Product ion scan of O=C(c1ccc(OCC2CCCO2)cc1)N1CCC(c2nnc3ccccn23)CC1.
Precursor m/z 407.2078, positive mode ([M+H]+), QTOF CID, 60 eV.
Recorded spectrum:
+++ [above 30% of base peak]: 121.0288. ++ [5-30%]: 93.0336 85.0648. + [below 5%]: 67.0542 65.0385.
Ion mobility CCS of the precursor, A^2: 203.7
